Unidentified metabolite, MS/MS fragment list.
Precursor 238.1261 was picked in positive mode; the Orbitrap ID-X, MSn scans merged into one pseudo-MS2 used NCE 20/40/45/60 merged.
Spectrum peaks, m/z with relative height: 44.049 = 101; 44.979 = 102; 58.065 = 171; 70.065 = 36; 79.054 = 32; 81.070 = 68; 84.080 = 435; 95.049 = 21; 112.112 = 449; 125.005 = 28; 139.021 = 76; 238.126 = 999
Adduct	[M+H]+
Formula	C13H19NOS
Class	Aryl thioethers
Smiles	CN1CCCC1CCSc1ccc(O)cc1
